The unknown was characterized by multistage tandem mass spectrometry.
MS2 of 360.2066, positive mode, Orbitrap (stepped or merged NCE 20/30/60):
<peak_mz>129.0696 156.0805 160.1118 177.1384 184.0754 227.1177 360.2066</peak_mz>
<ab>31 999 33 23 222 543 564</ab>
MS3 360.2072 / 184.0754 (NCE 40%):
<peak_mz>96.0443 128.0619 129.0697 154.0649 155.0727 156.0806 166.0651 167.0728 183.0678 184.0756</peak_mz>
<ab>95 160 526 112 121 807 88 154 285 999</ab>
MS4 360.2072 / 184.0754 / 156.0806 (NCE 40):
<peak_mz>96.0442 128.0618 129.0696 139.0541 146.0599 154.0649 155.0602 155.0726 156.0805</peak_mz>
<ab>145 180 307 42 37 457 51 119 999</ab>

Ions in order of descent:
C23H26N3O+, minus C11H16N2 gives C12H10NO+, minus CO gives C11H10N+
{"adduct": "[M+H]+", "formula": "C23H25N3O", "name": "2-(1-PHENYL-1H-PYRROL-2-YL)-N-[2-(1,2,3,4-TETRAHYDROISOQUINOLIN-2-YL)ETHYL]ACETAMIDE", "smiles": "O=C(Cc1cccn1-c1ccccc1)NCCN1CCc2ccccc2C1"}
